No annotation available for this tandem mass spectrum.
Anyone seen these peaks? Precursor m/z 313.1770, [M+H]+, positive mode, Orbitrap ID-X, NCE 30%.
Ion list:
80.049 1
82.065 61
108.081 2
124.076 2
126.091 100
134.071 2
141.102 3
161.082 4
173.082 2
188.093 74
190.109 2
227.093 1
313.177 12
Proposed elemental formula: C16H20N6O
Structure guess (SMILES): n1c(C)cc(C)n2ncc(-c3noc(CCC4CCNC4)n3)c12
